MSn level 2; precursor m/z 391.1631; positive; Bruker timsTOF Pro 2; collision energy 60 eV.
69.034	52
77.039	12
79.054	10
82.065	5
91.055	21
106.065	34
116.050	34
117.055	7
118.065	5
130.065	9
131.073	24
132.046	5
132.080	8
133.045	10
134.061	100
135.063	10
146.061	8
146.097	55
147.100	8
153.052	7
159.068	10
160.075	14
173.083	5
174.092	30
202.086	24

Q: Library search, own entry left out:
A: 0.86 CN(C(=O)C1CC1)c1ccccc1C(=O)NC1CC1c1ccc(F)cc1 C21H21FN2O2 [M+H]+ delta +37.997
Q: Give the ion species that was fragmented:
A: [M+H]+
Q: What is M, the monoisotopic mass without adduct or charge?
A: 390.1555
Q: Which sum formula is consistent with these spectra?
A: C21H21F3N2O2
Q: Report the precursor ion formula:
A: C21H22F3N2O2+
Q: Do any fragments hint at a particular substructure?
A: 91.055 = benzyl/tropylium, 77.039 = phenyl
Q: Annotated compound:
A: 2-(N-methylcyclopropaneamido)-N-{2-[4-(trifluoromethyl)phenyl]ethyl}benzamide
Q: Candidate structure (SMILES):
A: CN(C(=O)C1CC1)c1ccccc1C(=O)NCCc1ccc(C(F)(F)F)cc1
